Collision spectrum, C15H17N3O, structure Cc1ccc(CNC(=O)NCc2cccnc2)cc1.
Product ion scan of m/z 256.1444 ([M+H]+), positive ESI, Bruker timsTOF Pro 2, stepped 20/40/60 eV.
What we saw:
    80.0506 -- 3 = C5H6N+
    92.0499 -- 10 = C6H6N+
    93.0579 -- 42 = C6H7N+
    105.0704 -- 12 = C8H9+
    107.0608 -- 2 = C6H7N2+
    109.0767 -- 6 = C6H9N2+
    135.0560 -- 100 = C7H7N2O+
    256.1449 -- 60 = C15H18N3O+
Ion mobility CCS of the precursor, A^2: 162.1
